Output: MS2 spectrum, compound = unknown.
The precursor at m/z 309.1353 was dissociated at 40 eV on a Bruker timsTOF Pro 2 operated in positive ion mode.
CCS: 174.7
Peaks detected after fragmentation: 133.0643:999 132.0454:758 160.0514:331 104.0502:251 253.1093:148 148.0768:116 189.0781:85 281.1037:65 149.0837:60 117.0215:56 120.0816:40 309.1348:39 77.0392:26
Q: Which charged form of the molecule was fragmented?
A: [M+H]+
Q: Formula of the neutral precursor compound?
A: C17H16N4O2
Q: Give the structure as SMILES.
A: c1cc2c(cc1C)OCCN2C(=O)c1ccc2c(c1)nnn2C
